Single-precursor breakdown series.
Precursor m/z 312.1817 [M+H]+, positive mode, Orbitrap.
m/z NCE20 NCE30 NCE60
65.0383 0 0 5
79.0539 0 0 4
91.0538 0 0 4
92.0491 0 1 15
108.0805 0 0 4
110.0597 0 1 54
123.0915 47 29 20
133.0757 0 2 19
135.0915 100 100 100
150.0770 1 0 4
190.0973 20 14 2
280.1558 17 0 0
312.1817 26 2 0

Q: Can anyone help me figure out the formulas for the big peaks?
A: 280.1558 C16H18N5+, 190.0973 C10H12N3O+, 135.0915 C8H11N2+, 133.0757 C8H9N2+, 123.0915 C7H11N2+, 92.0491 C6H6N+
Q: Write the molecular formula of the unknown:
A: C17H21N5O
Q: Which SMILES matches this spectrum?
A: CN(C)c1ncccc1CNC(=O)c1ncnc2c1CCCC2
